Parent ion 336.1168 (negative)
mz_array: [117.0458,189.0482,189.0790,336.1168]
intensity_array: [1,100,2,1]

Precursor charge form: [M-H]-. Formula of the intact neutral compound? C19H19N3OS. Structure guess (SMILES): C(C(=O)Nc1cccc(C)c1C)c1csc(Nc2ccccc2)n1. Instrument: Orbitrap ID-X. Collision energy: 20% (normalized).
